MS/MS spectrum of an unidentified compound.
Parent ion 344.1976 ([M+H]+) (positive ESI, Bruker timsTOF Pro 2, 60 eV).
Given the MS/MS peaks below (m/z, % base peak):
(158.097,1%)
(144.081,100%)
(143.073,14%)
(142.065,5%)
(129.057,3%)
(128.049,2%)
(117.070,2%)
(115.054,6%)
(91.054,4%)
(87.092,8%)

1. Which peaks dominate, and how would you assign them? 144.081 C10H10N+, 143.073 C10H9N+, 87.092 C4H11N2+
2. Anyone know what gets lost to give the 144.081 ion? C9H16N2O3
3. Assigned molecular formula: C19H25N3O3
4. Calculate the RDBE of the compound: 9
5. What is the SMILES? Cc1ccc2[nH]cc(CCC(=O)N3CCN(C(=O)C(C)O)CC3)c2c1
6. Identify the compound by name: 2-hydroxy-1-{4-[3-(5-methyl-1H-indol-3-yl)propanoyl]piperazin-1-yl}propan-1-one
